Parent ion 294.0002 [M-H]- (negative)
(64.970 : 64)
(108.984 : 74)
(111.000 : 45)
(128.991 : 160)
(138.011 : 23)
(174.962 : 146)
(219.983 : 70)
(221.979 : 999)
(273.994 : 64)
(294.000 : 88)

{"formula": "C10H11ClFNO4S", "neutral_losses": "FH (hydrogen fluoride) to 273.994", "smiles": "CN(CCC(=O)O)S(=O)(=O)c1ccc(Cl)cc1F", "instrument": "Orbitrap ID-X", "collision_energy": "NCE 15/20/60 merged"}
